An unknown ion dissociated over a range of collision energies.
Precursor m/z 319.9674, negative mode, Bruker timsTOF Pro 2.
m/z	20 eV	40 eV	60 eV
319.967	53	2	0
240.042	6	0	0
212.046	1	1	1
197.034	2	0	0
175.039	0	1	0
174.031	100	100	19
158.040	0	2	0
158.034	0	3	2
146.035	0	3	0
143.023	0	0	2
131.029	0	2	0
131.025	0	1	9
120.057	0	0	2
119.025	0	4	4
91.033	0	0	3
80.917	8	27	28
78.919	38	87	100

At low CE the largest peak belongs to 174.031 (C8H4N3O2-); by high CE, 78.919 (Br-) is largest.
Adduct	[M-H]-
Fragments	174.031 C8H4N3O2-; 78.919 Br-
Formula	C12H8BrN3O3
Smiles	N(C(=O)c1ccc(Br)o1)c1ccc2[nH]c(=O)[nH]c2c1
